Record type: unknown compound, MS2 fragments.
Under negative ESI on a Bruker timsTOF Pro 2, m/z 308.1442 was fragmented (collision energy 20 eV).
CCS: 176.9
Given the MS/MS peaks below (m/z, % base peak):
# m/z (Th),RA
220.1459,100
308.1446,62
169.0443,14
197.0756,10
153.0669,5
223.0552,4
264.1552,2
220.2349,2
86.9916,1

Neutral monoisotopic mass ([M-H]-): 308.1442 + 1.0073 = 309.1515 Da
Tolerance 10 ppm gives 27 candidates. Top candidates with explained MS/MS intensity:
C15H23N3O2S +1.2 ppm, 99%
C10H24ClN7S +4.0 ppm, 96%
C8H20FN9OS +6.2 ppm, 97%
Flag: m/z 264.1552 has no C8H20FN9OS-derived formula; C15H23N3O2S gives C14H22N3S-.
Top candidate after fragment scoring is C15H23N3O2S at +1.2 ppm with RDBE 6.
My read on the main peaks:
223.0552 C10H11N2O2S-, loss of C5H11N
197.0756 C9H13N2OS-, loss of C6H9NO
169.0443 C7H9N2OS-, loss of C8H13NO
Explained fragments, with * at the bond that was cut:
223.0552 *C(=O)C(C)Sc1nc(O)cc(CCC)n1
197.0756 *C(C)Sc1nc(O)cc(CCC)n1
169.0443 *Sc1nc(O)cc(CCC)n1
Name: N-cyclopentyl-2-[(4-hydroxy-6-propylpyrimidin-2-yl)sulfanyl]propanamide; Formula: C15H23N3O2S; SMILES: CCCc1cc(O)nc(SC(C)C(=O)NC2CCCC2)n1
